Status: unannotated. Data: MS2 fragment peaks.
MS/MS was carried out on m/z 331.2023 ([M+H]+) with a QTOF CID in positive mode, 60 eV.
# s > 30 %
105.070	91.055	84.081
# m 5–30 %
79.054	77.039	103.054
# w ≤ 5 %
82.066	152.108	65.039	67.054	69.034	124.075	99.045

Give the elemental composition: C19H26N2O3. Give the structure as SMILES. CC1(C(=O)NC2CCN(C(=O)CCc3ccccc3)CC2)COC1. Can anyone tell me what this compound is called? 3-methyl-N-[1-(3-phenylpropanoyl)piperidin-4-yl]oxetane-3-carboxamide.
